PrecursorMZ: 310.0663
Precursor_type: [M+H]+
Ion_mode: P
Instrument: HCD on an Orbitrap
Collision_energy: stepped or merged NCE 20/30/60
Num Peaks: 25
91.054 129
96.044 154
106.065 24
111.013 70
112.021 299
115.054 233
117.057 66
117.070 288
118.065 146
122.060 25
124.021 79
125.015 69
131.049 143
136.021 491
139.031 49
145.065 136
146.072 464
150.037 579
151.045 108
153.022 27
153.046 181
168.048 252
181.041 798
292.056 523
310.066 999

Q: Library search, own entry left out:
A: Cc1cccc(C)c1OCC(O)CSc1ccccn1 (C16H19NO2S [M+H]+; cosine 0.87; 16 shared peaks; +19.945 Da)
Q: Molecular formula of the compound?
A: C15H16ClNO2S
Q: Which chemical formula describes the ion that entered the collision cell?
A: C15H17ClNO2S+
Q: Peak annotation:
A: 292.056 C15H15ClNOS+, 181.041 C10H10ClO+, 150.037 C8H8NS+
Q: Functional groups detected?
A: alcohol, thioether, benzene ring, pyridine, aryl chloride
Q: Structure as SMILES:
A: c1c(OCC(O)CSc2ccccn2)ccc(Cl)c1C
